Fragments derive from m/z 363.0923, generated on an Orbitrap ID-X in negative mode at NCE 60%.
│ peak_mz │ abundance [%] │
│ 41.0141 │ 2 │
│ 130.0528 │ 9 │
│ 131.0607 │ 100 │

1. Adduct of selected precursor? [M-H]-
2. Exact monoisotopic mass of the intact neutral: 364.0994
3. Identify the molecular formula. C19H16N4O2S
4. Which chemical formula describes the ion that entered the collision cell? C19H15N4O2S-
5. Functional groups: thioether, benzene ring
6. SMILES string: Cc1ccc(-n2nnnc2SCc2cc(=O)oc3cc(C)ccc23)cc1
